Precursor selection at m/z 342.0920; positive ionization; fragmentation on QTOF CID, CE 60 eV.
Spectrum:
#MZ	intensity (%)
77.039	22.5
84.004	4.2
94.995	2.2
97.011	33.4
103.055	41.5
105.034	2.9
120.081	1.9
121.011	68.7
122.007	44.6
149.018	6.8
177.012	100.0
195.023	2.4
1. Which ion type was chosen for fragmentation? [M+H]+
2. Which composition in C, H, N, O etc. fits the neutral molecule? C17H15N3O3S
3. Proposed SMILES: c1ccc(C(CNC(=O)c2cc(-c3cccs3)[nH]n2)C(=O)O)cc1
